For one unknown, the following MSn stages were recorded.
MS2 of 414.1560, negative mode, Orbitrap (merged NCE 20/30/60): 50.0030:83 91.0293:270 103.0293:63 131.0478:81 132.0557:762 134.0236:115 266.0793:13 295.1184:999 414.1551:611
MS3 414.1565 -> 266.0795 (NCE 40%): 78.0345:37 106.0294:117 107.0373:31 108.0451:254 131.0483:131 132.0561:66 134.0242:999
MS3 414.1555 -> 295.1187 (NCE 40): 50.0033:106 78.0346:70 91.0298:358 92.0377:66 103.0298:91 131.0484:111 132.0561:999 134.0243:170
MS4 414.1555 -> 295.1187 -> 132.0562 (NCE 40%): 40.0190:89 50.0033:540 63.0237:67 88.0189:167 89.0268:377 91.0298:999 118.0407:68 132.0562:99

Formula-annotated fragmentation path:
C23H20N5O3- -(C9H10NO)-> C14H10N4O2-
C23H20N5O3- -(C7H5NO)-> C16H15N4O2- -(C9H9NO2)-> C7H6N3-
Q: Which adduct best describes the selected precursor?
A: [M-H]-
Q: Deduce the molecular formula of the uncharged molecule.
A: C23H21N5O3
Q: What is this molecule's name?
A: 3-{[(4-ETHOXYPHENYL)CARBAMOYL]METHYL}-N-PHENYL-[1,2,4]TRIAZOLO[4,3-A]PYRIDINE-6-CARBOXAMIDE
Q: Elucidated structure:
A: CCOc1ccc(NC(=O)Cc2nnc3ccc(C(=O)Nc4ccccc4)cn23)cc1
